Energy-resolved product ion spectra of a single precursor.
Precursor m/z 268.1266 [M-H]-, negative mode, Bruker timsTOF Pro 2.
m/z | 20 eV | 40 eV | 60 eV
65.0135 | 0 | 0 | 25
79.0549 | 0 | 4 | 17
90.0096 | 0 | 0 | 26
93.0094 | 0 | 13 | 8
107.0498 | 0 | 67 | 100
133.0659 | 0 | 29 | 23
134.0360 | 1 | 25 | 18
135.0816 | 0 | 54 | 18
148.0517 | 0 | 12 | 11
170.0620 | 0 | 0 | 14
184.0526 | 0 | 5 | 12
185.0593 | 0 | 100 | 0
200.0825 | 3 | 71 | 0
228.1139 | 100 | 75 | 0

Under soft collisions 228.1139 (C13H14N3O-) leads; under hard collisions 107.0498 (C7H7O-) leads.
- Which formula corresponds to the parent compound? C13H17F2N3O
- Proposed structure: Cc1[nH]nc(C(F)F)c1NC(=O)C1C2CCCCC21
